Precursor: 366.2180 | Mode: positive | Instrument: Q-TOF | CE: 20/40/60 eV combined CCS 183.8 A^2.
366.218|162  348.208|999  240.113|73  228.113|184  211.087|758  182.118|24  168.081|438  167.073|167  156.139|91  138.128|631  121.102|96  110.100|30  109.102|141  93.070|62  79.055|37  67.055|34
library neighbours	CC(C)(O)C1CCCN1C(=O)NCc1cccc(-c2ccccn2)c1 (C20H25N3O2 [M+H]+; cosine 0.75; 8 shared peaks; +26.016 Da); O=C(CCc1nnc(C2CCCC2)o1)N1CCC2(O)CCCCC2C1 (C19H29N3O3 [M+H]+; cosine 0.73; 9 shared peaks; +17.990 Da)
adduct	[M+H]+
candidate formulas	C22H27N3O2 (+1.1 ppm), C17H33FNO4P (-6.6 ppm), C19H28F5N (-9.5 ppm); 34 CHNOPSFCl formulas within 10 ppm
formula	C22H27N3O2
precursor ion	C22H28N3O2+
smiles	O=C(NCc1cccc(-c2ccccn2)c1)N1CCC2(O)CCCCC2C1
